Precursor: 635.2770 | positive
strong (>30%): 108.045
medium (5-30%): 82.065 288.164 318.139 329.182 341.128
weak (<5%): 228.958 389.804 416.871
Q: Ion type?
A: [2M+H]+
Q: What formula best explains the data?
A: C14H18F3N3O2
Q: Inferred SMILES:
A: CC(=O)N1CC(NC(=O)c2[nH]ccc2C)CCC1C(F)(F)F
Q: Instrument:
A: Bruker timsTOF Pro 2
Q: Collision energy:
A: 60 eV
Q: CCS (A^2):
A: 237.5
